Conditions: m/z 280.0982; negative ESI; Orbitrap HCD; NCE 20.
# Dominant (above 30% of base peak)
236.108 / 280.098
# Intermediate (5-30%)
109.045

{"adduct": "[M-H]-", "formula": "C14H16FNO4", "smiles": "Cc1cc(F)ccc1C(=O)NC1(C(=O)O)CCOCC1"}
